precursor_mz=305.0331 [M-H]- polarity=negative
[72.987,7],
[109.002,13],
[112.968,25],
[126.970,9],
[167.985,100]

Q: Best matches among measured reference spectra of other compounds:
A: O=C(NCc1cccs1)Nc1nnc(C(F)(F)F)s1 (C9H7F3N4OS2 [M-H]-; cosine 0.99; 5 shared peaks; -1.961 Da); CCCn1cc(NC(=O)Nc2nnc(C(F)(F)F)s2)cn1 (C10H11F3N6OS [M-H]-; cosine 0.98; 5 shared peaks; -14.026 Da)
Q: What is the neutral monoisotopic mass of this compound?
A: 306.0398
Q: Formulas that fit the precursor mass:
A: C10H9F3N4O2S (+1.8 ppm), C8H20ClN2O2PS2 (+3.7 ppm), C7H17Cl2N4O3P (-3.8 ppm), C10H15ClN4OS2 (+9.1 ppm), C9H11FN4O5S (-9.9 ppm); 78 CHNOPSFCl formulas within 10 ppm
Q: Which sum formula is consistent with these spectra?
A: C10H9F3N4O2S
Q: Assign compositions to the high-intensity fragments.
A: 167.985 C3HF3N3S-
Q: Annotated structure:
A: CC(NC(=O)Nc1nnc(C(F)(F)F)s1)c1ccco1
Q: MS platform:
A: Bruker timsTOF Pro 2
Q: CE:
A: 40 eV
Q: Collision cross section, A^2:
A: 163.8
